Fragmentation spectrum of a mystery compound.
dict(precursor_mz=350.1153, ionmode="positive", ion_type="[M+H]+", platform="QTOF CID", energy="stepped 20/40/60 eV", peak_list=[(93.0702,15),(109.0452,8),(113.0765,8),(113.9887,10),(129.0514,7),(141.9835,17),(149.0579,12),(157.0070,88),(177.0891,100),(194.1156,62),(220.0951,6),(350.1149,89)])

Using [M+H]+, the arithmetic 350.1153 - 1.0073 gives 349.1080 Da for M.
Elemental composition C14H18F3N3O2S (+2.4 ppm, RDBE 6), picked from 89 formulas within 10 ppm.
Main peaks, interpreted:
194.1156 C9H15F3N+, loss of C5H4N2O2S
177.0891 C9H12F3+, loss of C5H7N3O2S
157.0070 C5H5N2O2S+, loss of C9H14F3N
149.0579 C7H8F3+, loss of C7H11N3O2S
141.9835 C4H2N2O2S+, loss of C10H17F3N
113.9887 C3H2N2OS+, loss of C11H17F3NO
93.0702 C7H9+, loss of C7H10F3N3O2S
Conclusion: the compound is COc1cnc(NC(=O)N2C3CCC2CC(CC(F)(F)F)C3)s1, formula C14H18F3N3O2S.
